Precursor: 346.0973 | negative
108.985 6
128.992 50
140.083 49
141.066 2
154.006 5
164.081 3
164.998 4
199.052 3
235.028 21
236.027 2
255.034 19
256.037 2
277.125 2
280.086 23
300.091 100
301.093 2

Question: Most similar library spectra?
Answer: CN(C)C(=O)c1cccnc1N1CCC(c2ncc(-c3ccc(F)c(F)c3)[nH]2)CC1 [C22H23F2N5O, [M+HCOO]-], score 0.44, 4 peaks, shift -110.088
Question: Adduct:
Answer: [M+HCOO]-
Question: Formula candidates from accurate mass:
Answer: C13H17ClFN3O2 (-0.8 ppm), C13H19NO5S (+2.3 ppm), C15H21Cl2NO (-3.1 ppm), C14H12FN5O2 (+5.3 ppm); 36 CHNOPSFCl formulas within 10 ppm
Question: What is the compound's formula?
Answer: C13H17ClFN3O2
Question: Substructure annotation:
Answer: amide; urea; benzene ring; aryl fluoride; aryl chloride
Question: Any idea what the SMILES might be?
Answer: CC(NC(=O)NCc1ccc(Cl)cc1F)C(=O)N(C)C
Question: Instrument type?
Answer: Bruker timsTOF Pro 2
Question: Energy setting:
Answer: 20/40/60 eV combined
Question: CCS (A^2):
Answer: 179.2
